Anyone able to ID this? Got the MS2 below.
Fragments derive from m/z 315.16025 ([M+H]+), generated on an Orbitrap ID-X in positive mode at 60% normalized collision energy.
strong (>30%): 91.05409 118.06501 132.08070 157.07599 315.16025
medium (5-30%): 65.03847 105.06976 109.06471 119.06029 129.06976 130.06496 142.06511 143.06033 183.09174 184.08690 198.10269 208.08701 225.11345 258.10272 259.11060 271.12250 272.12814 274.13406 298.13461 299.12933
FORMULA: C20H18N4
SMILES: Cc1ccc(-c2nnc(C)c3nn(-c4ccc(C)cc4)cc23)cc1
